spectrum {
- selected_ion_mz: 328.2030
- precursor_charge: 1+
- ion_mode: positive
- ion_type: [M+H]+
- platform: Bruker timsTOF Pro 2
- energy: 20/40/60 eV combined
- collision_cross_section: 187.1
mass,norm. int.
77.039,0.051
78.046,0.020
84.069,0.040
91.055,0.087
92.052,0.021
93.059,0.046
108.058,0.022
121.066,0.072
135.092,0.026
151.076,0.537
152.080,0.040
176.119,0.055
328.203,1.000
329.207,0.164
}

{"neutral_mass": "327.1947", "formula": "C19H25N3O2", "fragments": "176.119 C10H14N3+, 151.076 C9H11O2+, 121.066 C8H9O+, 93.059 C6H7N+, 91.055 C7H7+, 84.069 C4H8N2+, 77.039 C6H5+", "diagnostic_ions": "91.055 = benzyl/tropylium; 77.039 = phenyl", "smiles": "N1(Cc2cc(OC)cc(OC)c2)CCN(Cc2ccccn2)CC1"}
